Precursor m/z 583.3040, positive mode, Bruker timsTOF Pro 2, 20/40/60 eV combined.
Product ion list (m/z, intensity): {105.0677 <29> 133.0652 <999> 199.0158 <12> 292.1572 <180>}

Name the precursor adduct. [2M+H]+. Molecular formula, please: C16H21NO4. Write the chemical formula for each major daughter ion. 292.1572 C16H22NO4+; 133.0652 C9H9O+. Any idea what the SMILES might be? Cc1ccc(C)c(C(=O)N(CC(=O)O)C2CCOCC2)c1.
